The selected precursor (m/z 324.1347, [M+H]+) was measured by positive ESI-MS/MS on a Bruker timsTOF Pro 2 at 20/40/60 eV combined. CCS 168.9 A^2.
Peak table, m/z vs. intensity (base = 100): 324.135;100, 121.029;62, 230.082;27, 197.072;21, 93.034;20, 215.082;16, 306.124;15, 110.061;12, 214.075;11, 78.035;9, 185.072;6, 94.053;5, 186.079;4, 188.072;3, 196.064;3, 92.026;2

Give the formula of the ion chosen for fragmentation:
C18H18N3O3+
Name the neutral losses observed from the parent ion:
H2O (water) to 306.124
What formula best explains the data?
C18H17N3O3
SMILES:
Cc1noc(C)c1COc1cccc(C(=O)Nc2ccccn2)c1
